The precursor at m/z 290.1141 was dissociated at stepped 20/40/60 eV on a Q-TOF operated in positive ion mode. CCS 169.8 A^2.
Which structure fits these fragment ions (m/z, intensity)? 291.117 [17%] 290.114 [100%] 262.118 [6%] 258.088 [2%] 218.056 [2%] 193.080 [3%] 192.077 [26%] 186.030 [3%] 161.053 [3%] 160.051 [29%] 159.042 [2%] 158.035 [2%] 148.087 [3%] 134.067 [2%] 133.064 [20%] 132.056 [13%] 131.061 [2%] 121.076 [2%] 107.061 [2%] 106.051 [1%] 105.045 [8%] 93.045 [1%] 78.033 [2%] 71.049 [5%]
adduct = [M+H]+
neutral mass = 289.1063
precursor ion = C14H16N3O4+
fragments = 192.077 C9H10N3O2+, 160.051 C8H6N3O+, 132.056 C7H6N3+
formula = C14H15N3O4
rdbe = 9
groups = ester, amide, methoxy, pyridine, pyrazole
smiles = COC(=O)c1cnn2ccc(NC(=O)C3CCCO3)cc12
